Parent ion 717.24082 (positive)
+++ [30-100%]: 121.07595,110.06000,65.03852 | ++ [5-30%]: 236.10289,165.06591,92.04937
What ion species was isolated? [M]+. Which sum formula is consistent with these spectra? C35H35F2N8O5S+. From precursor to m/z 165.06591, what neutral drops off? C27H26F2N6O3S. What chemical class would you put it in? Organic acids and derivatives > Carboxylic acids and derivatives > Amino acids, peptides, and analogues. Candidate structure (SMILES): CNCC(=O)OCc1cccnc1N(C)C(=O)OC(C)[n+]1cnn(CC(O)(c2cc(F)ccc2F)C(C)c2nc(-c3ccc(C#N)cc3)cs2)c1. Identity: Isavuconazonium. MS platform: Orbitrap ID-X, MSn scans merged into one pseudo-MS2. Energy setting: merged NCE 20/30/40/60.
